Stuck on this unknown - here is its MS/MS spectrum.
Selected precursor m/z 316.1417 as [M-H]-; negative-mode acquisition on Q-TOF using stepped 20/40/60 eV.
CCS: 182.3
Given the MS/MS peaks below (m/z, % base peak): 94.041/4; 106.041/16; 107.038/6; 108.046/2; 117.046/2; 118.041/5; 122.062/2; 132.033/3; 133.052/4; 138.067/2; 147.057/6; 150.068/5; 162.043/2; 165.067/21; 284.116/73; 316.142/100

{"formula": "C15H19N5O3", "smiles": "COc1cc(C(=O)N2CC(OC)CC2c2ncn[nH]2)cc(C)n1"}
